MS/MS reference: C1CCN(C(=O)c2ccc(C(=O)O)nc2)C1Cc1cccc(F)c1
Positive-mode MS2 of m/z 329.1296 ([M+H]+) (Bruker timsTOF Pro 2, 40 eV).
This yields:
strong (>30%): 186.072 206.099 214.067
medium (5-30%): 105.021 146.085 159.062 185.064 188.088
